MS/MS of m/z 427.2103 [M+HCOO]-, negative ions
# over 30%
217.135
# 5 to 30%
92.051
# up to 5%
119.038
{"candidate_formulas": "C20H26N6O2 (+1.0 ppm), C25H31FS (-2.5 ppm), C19H39ClOS2 (-2.6 ppm), C16H32ClFN4O3 (-6.8 ppm); 55 CHNOPSFCl formulas within 10 ppm", "formula": "C20H26N6O2", "precursor_ion": "C21H27N6O4-", "fragments": "217.135 C13H17N2O-, 92.051 C6H6N-", "smiles": "C1CCCCCN1C(=O)c1ccc(NC(=O)NC2CCCn3ncnc32)cc1", "instrument": "Bruker timsTOF Pro 2", "collision_energy": "60 eV", "ccs": "215.8"}
